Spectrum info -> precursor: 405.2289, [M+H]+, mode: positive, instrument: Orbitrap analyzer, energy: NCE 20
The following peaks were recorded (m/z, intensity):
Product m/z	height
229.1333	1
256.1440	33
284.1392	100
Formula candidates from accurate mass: C15H30FN8O2P (+0.7 ppm), C24H28N4O2 (+1.0 ppm), C17H34F2O8 (-1.4 ppm), C11H33ClN10O2S (+4.7 ppm); 41 CHNOPSFCl formulas within 5 ppm. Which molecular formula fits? C24H28N4O2. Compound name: 2-[4-(AZEPAN-1-YL)-1-OXO-1,2-DIHYDROPHTHALAZIN-2-YL]-N-(2,4-DIMETHYLPHENYL)ACETAMIDE. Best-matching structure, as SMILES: C(C(=O)Nc1ccc(C)cc1C)n1nc(N2CCCCCC2)c2ccccc2c1=O.
